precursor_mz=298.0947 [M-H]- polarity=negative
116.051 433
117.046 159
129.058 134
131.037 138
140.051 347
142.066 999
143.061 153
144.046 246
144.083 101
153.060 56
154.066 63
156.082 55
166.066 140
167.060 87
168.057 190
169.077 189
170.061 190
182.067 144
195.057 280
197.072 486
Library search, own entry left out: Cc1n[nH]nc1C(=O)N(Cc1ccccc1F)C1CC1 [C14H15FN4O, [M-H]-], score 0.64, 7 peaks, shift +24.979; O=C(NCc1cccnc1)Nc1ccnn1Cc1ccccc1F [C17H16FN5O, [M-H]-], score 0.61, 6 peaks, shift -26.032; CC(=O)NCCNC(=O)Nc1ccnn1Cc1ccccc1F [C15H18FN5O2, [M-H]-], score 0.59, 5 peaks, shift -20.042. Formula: C14H13N5O3. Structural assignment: O=C(O)CCC12CCC(=O)N1c1ccccc1-c1nnnn12. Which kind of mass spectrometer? Bruker timsTOF Pro 2. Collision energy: 60 eV. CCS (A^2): 164.6.
